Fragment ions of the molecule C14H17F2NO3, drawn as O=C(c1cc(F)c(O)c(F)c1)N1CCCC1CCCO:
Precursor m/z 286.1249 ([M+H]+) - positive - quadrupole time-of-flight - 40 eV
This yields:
70.0656 3 C4H8N+
95.0859 4 C7H11+
101.0199 5 C5H3F2+
112.1120 2 C7H14N+
129.0152 10 C6H3F2O+
157.0100 100 C7H3F2O2+
Collision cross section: 162.4
